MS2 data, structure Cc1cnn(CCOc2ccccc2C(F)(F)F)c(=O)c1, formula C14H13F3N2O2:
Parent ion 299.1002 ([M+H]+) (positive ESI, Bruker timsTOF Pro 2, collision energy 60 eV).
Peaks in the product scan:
# HIGH [>30%]
109.0763 [C6H9N2+] 111.0554 [C5H7N2O+] 137.0710 [C7H9N2O+]
# MID [5-30%]
68.0504 80.0505 81.0461 94.0529 [C5H6N2+] 96.0443
Ion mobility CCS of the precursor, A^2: 229.4
